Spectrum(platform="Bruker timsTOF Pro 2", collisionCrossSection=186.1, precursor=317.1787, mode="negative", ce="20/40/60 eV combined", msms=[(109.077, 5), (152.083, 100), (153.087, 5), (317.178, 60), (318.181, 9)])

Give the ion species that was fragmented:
[M-H]-
Molecular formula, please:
C17H23FN4O
Product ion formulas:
152.083 C7H10N3O-, 109.077 C6H9N2-
Best-matching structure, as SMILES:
c1cc(F)cc(C(CNC(=O)c2cc(CCC)[nH]n2)N(C)C)c1
